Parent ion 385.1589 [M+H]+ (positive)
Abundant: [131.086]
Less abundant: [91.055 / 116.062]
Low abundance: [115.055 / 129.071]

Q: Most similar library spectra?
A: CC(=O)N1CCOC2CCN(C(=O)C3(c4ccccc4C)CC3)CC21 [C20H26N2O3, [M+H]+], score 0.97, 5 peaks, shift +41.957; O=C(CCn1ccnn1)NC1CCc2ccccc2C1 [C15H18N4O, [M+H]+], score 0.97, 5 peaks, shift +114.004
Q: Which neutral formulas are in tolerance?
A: C21H24N2O3S (+2.2 ppm), C13H22F6N2O4 (+8.5 ppm), C8H24Cl2F2N10O (+9.5 ppm), C11H26ClN8O3P (-9.8 ppm); 112 CHNOPSFCl formulas within 10 ppm
Q: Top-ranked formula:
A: C21H24N2O3S
Q: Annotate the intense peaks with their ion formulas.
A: 131.086 C10H11+, 129.071 C10H9+, 116.062 C9H8+, 91.055 C7H7+
Q: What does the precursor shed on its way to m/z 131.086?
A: C11H14N2O3S
Q: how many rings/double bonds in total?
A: 11
Q: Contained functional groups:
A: amide, aniline nitrogen, sulfonamide, benzene ring
Q: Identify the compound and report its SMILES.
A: C1CN(S(C)(=O)=O)c2ccccc2CN1C(=O)C1(c2ccccc2C)CC1
Q: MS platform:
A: Bruker timsTOF Pro 2
Q: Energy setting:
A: 40 eV
Q: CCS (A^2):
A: 181.1
